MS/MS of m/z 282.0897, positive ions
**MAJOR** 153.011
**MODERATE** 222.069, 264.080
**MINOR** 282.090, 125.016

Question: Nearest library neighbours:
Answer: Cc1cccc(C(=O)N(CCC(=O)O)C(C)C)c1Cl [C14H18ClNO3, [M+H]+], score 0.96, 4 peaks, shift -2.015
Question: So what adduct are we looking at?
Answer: [M+H]+
Question: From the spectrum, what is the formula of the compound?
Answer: C14H16ClNO3
Question: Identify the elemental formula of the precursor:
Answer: C14H17ClNO3+
Question: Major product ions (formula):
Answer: 264.080 C14H15ClNO2+, 222.069 C12H13ClNO+, 153.011 C8H6ClO+
Question: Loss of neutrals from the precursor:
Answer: H2O (water) to 264.080, C2H4O2 (acetic acid) to 222.069
Question: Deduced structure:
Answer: N1(C(=O)c2ccc(Cl)cc2C)CCCC1CC(=O)O
Question: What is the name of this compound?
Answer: 2-[1-(4-chloro-2-methylbenzoyl)pyrrolidin-2-yl]acetic acid
Question: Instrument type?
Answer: Bruker timsTOF Pro 2
Question: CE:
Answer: 20 eV
Question: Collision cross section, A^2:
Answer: 161.1
